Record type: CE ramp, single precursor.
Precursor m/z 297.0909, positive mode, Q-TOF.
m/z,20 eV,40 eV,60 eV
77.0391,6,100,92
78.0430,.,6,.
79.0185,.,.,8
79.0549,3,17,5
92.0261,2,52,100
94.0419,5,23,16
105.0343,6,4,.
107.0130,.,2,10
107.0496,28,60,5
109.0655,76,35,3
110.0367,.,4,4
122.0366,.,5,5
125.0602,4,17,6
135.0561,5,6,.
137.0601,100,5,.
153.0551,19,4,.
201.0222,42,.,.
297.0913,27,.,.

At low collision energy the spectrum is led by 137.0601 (C8H9O2+); at high energy, 92.0261 (C6H4O+) takes over.
adduct	[M+H]+
fragments	201.0222 C8H9O4S+; 137.0601 C8H9O2+; 125.0602 C7H9O2+; 109.0655 C7H9O+; 107.0496 C7H7O+; 94.0419 C6H6O+; 92.0261 C6H4O+; 79.0549 C6H7+
formula	C13H16N2O4S
smiles	COc1ccc(OC)c(S(=O)(=O)n2nc(C)cc2C)c1
